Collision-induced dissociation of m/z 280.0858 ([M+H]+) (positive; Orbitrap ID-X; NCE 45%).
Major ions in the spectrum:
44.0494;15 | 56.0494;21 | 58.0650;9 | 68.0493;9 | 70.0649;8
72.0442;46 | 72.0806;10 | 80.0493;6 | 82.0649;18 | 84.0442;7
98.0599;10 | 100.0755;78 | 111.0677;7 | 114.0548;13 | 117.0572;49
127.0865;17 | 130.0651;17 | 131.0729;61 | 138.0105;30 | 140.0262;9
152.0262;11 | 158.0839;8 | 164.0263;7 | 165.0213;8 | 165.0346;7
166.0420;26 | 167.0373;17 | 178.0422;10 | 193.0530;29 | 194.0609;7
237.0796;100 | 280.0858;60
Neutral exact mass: 279.0775. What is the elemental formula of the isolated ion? C13H15ClN3O2+. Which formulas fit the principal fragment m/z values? 237.0796 C12H14ClN2O+, 117.0572 C8H7N+, 100.0755 C5H10NO+. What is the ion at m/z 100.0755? C5H10NO+. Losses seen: CHNO (isocyanic acid) to 237.0796. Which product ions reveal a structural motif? 100.0755 = methylene-morpholinium. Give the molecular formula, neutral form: C13H14ClN3O2. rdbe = 8. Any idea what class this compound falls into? Halobenzenes. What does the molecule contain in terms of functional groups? urea; benzene ring; morpholine; aryl chloride. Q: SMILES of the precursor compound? c1cc(Cl)ccc1N1CC(N2CCOCC2)=NC1=O. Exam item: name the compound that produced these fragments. Imepitoin.
